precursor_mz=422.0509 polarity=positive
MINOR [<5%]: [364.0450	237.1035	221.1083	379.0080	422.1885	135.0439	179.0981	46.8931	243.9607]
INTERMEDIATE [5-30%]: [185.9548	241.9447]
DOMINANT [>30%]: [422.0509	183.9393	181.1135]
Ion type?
[M+H]+
Anyone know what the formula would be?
C18H17BrFN3O3
Interpreted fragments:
364.0450 C16H16BrFN3O+; 241.9447 C8H5BrNO3+; 185.9548 C6H5BrNO+; 183.9393 C6H3BrNO+; 181.1135 C10H14FN2+
Functional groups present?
ester, amide, aniline nitrogen, benzene ring, pyridine, piperazine, aryl fluoride
Best-matching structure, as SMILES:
O=C(OCC(=O)N1CCN(c2ccc(F)cc2)CC1)c1cncc(Br)c1
MS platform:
Orbitrap ID-X
Collision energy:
NCE 20%
